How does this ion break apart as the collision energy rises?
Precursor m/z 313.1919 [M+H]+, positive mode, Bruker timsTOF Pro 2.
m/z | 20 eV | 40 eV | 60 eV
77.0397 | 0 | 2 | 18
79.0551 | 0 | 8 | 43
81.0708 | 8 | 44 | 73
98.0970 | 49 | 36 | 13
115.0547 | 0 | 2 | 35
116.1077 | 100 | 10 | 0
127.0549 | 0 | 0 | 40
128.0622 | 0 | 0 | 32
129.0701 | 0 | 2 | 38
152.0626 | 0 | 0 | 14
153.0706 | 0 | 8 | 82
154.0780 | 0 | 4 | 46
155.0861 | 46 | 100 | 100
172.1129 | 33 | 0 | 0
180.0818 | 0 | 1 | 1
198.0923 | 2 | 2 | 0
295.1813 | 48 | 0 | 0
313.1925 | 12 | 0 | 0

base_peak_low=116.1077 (C6H14NO+); base_peak_high=155.0861 (C12H11+)
1. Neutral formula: C19H24N2O2
2. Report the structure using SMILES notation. O=C(NCCc1cccc2ccccc12)NCC1CCCC1O
